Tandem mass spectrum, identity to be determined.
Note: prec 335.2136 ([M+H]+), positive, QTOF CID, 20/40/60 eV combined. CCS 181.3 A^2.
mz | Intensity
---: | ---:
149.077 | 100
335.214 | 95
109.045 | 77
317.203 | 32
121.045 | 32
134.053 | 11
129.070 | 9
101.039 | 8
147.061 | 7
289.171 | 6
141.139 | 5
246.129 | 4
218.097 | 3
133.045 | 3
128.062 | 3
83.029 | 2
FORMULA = C19H27FN2O2
SMILES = CC(C)(O)CN1CCN(C(=O)C2(c3cccc(F)c3)CCC2)CC1
